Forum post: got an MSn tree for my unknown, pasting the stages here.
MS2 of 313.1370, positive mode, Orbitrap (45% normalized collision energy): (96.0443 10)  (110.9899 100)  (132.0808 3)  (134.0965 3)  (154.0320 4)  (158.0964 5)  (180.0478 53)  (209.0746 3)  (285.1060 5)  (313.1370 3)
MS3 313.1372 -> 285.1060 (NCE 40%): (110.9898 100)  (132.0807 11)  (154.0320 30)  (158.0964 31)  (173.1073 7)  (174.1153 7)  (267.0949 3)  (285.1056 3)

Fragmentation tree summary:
C18H21N2OS+ -(C2H4)-> C16H17N2OS+
Adduct	[M+H]+
Formula	C18H20N2OS
Smiles	O=C(c1ccsc1)N1CCC(N2CCc3ccccc3C2)C1
